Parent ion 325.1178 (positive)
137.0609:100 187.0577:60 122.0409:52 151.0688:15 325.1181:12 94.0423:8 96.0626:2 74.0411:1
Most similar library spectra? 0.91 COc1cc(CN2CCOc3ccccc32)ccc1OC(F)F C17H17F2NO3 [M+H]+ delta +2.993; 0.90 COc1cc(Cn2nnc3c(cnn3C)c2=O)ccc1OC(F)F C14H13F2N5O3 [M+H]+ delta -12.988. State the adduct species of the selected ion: [M+H]+. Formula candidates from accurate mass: C13H16F4N2O3 (+2.5 ppm), C9H15F3N8S (+3.9 ppm), C16H21O5P (-6.6 ppm); 62 CHNOPSFCl formulas within 10 ppm. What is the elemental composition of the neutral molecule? C13H16F4N2O3. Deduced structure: COc1cc(CNC(=O)N(C)CC(F)F)ccc1OC(F)F. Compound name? 3-(2,2-difluoroethyl)-1-{[4-(difluoromethoxy)-3-methoxyphenyl]methyl}-3-methylurea. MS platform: Bruker timsTOF Pro 2. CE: 20/40/60 eV combined. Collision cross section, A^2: 169.6.
